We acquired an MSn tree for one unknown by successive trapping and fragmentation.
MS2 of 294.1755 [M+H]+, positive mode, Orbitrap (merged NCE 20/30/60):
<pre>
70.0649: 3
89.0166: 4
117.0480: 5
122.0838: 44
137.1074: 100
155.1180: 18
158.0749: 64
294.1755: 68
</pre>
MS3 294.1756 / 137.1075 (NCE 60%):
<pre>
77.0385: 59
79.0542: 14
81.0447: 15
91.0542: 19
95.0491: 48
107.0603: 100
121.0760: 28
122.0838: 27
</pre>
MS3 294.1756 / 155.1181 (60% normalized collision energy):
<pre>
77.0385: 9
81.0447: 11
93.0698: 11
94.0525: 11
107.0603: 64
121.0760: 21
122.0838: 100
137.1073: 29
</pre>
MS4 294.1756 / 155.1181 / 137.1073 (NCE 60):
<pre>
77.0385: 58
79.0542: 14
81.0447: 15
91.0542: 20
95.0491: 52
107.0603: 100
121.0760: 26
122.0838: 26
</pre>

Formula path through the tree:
C14H24N5S+, minus C6H11N3S gives C8H13N2+
1. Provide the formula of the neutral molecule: C14H23N5S
2. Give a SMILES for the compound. CCCc1nsc(N(C)Cc2cc(C(C)(C)C)n[nH]2)n1
